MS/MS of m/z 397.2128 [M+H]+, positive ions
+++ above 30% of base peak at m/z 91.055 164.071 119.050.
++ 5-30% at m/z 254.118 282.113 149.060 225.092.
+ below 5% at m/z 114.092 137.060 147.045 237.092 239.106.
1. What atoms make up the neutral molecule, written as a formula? C23H28N2O4
2. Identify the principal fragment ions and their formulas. 282.113 C17H16NO3+, 254.118 C16H16NO2+, 164.071 C9H10NO2+, 119.050 C8H7O+, 91.055 C7H7+
3. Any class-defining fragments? 91.055 = benzyl/tropylium
4. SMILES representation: CC1CN(Cc2ccc(C(=O)NCc3ccc4c(c3)OCCO4)cc2)CC(C)O1
5. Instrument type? Bruker timsTOF Pro 2
6. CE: 40 eV
7. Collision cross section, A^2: 215.6
